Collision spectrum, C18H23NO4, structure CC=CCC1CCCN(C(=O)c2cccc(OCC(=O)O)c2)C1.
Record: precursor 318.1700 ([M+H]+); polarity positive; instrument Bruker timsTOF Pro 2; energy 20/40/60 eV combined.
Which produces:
TALL [over 30%]:
179.0348,318.1706
MEDIUM [5 to 30%]:
109.0287,151.0393
SHORT [up to 5%]:
77.0390,92.0263,93.0339,105.0338,121.0291,204.1023
Collision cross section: 175.6
